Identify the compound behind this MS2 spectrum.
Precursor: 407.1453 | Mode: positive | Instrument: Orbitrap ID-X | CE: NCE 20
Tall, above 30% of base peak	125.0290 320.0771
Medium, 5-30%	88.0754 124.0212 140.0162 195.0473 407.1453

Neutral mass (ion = [M+H]+): 407.1453 - 1.0073 = 406.1380 Da.
Taking C20H26N2O3S2 from the 85 candidates at 5 ppm (-1.1 ppm error, RDBE 9).
Fragments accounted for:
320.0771 C16H18NO2S2+, loss of morpholine (C4H9NO)
140.0162 C6H6NOS+, loss of C14H21NO2S
125.0290 C6H7NS+, loss of C14H20NO3S
124.0212 C6H6NS+, loss of C14H21NO3S
88.0754 C4H10NO+, loss of C16H17NO2S2
Conclusion: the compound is O=S(=O)(NCC(c1cccs1)N1CCOCC1)c1ccc2c(c1)CCCC2, formula C20H26N2O3S2.
